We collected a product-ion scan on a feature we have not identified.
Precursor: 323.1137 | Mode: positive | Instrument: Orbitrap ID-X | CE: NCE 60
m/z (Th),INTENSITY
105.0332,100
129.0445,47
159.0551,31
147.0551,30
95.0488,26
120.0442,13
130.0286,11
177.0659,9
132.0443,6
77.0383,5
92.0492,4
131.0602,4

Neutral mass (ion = [M+H]+): 323.1137 - 1.0073 = 322.1064 Da.
The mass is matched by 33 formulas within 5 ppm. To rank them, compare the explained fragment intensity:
C17H14N4O3 -0.5 ppm, 100%
C12H15ClN8O +2.1 ppm, 100%
C10H14N10OS -2.6 ppm, 100%
C11H15N8O2P +2.7 ppm, 100%
Result: C17H14N4O3 (-0.5 ppm, RDBE 13). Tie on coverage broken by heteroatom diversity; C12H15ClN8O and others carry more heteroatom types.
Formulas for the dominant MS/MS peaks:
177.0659 C9H9N2O2+, loss of C8H6N2O
159.0551 C9H7N2O+, loss of C8H8N2O2
147.0551 C8H7N2O+, loss of C9H8N2O2
130.0286 C8H4NO+, loss of C9H11N3O2
129.0445 C8H5N2+, loss of C9H10N2O3
120.0442 C7H6NO+, loss of C10H9N3O2
105.0332 C7H5O+, loss of C10H10N4O2; benzoyl
Match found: C17H14N4O3 / O=C(Cn1cnc2ccccc2c1=O)NNC(=O)c1ccccc1
